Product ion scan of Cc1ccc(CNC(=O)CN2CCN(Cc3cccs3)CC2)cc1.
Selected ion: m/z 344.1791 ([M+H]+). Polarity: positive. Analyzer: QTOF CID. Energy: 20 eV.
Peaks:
Strong, 30-100%: 97.0108 [C5H5S+] 246.1608 [C14H20N3O+] 344.1797 [C19H26N3OS+]. Medium, 5-30%: 97.0762 [C5H9N2+] 195.0962 [C10H15N2S+]. Weak, 0-5%: 99.0919 [C5H11N2+] 105.0700 [C8H9+] 141.0901 [C6H11N3O+] 260.1766 [C15H22N3O+].
Collision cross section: 186.2
